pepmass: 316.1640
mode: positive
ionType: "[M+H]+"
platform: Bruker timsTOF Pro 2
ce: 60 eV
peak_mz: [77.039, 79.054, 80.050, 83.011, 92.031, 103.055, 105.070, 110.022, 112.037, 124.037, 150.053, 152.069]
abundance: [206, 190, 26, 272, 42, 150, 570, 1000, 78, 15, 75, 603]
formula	C15H20F3N3O
fragments	152.069 C6H9F3N+, 112.037 C3H5F3N+, 110.022 C3H3F3N+, 105.070 C8H9+, 103.055 C8H7+, 83.011 C2H2F3+, 79.054 C6H7+, 77.039 C6H5+
diagnostic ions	77.039 = phenyl
smiles	CC(NC(=O)NC1CCN(CC(F)(F)F)C1)c1ccccc1
